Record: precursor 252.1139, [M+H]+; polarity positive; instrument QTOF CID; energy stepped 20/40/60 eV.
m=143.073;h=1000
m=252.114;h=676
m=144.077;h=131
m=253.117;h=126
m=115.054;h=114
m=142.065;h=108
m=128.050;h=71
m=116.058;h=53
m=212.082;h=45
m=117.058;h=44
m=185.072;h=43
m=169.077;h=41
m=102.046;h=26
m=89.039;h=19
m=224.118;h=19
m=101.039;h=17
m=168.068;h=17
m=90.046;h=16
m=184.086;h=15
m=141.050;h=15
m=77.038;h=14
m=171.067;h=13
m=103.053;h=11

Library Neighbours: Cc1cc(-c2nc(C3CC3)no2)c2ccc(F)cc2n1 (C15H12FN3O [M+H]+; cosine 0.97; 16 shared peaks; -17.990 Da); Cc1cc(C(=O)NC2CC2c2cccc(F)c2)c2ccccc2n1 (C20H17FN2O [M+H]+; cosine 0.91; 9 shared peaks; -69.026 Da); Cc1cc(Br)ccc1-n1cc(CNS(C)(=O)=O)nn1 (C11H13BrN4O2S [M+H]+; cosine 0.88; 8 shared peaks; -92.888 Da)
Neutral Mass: 251.1059
Formula: C15H13N3O
Precursor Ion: C15H14N3O+
Fragments: 212.082 C12H10N3O+, 143.073 C10H9N+, 142.065 C10H8N+, 128.050 C9H6N+
Smiles: Cc1cc(-c2nc(C3CC3)no2)c2ccccc2n1
